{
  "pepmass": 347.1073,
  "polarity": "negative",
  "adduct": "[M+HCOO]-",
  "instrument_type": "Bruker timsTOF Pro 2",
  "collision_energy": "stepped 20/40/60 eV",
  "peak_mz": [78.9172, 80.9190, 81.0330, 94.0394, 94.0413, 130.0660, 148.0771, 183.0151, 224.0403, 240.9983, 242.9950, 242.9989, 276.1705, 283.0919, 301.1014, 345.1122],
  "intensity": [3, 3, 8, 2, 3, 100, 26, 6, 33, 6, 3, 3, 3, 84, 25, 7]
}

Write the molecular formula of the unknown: C16H18N2O2S. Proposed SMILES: CC(NC(=O)NC1c2ccccc2CC1O)c1cccs1. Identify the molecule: 3-[(1S,2R)-2-hydroxy-2,3-dihydro-1H-inden-1-yl]-1-[1-(thiophen-2-yl)ethyl]urea.
